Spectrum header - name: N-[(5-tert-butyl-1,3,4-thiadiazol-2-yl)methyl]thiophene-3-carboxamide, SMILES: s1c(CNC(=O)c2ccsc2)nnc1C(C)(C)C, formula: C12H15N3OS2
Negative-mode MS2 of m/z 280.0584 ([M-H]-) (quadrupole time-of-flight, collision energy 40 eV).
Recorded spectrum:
• 82.9958/330 = C4H3S-
• 110.0063/139 = C5H4NS-
• 110.9903/53 = C5H3OS-
• 112.9808/278
• 116.0539/62
• 126.0018/282 = C5H4NOS-
• 138.0010/999 = C6H4NOS-
• 142.9650/71
• 153.0135/148
• 162.9973/73 = C7H3N2OS-
• 164.0041/58 = C7H4N2OS-
• 169.9715/82
CCS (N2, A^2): 170.5
